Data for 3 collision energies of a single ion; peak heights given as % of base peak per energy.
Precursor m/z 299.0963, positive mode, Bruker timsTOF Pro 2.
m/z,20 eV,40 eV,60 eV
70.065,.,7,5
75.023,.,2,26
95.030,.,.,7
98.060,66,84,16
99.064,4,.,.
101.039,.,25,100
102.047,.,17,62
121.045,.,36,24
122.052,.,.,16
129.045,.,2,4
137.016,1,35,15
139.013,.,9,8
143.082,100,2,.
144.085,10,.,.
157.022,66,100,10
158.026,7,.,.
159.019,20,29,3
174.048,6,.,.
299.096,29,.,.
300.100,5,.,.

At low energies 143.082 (C6H11N2O2+) dominates the spectrum; 101.039 (C8H5+) does so at high energies.
- Which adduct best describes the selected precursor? [M+H]+
- Which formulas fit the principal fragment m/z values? 157.022 C8H7ClF+, 143.082 C6H11N2O2+, 122.052 C8H7F+, 121.045 C8H6F+, 102.047 C8H6+, 101.039 C8H5+, 98.060 C5H8NO+, 75.023 C6H3+
- Which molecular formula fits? C14H16ClFN2O2
- Suggested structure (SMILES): CC(NC(=O)C1CCCC(=O)N1)c1cc(Cl)ccc1F
